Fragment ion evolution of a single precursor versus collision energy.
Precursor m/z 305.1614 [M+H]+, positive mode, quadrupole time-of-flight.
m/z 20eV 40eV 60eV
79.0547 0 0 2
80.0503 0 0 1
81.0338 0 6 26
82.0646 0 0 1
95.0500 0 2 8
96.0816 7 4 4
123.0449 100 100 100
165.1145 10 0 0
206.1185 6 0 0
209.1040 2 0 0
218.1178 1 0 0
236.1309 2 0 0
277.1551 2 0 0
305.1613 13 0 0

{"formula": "C15H20N4O3", "smiles": "Cc1cc(C(=O)N2CCCC(O)(Cn3ccnn3)C2)c(C)o1"}
